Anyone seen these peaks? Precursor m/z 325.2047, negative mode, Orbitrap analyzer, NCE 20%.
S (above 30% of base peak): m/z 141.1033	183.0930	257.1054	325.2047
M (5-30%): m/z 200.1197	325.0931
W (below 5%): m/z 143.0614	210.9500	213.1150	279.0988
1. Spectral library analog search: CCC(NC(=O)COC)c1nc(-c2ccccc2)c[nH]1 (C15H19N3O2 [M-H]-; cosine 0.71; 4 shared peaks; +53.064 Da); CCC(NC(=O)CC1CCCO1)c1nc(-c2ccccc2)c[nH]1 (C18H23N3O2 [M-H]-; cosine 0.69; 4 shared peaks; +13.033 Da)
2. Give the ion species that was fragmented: [M-H]-
3. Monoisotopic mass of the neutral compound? 326.2107
4. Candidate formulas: C17H31N2O2P (-1.0 ppm), C9H27FN10S (-1.6 ppm), C13H28F2N4O3 (-3.0 ppm), C19H26N4O (+4.0 ppm); 9 CHNOPSFCl formulas within 5 ppm
5. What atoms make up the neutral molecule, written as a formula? C19H26N4O
